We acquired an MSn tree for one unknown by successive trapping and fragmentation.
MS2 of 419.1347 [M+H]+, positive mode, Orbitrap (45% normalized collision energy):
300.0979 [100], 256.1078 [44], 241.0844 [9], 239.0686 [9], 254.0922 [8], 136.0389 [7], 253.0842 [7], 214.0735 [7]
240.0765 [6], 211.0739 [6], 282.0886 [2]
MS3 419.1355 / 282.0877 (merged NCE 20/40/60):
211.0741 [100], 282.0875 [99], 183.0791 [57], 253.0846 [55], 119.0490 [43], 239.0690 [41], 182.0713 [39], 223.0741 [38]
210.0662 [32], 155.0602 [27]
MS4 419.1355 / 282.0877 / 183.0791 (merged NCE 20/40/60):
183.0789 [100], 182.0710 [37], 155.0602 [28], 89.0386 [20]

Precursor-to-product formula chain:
C22H19N4O5+, minus C7H7NO2 gives C15H12N3O3+
Q: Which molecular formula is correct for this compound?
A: C22H18N4O5
Q: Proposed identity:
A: N-(2H-1,3-BENZODIOXOL-5-YL)-7-(3,4-DIMETHOXYPHENYL)PYRAZOLO[1,5-A]PYRIMIDINE-2-CARBOXAMIDE
Q: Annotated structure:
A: COc1ccc(-c2ccnc3cc(C(=O)Nc4ccc5c(c4)OCO5)nn23)cc1OC
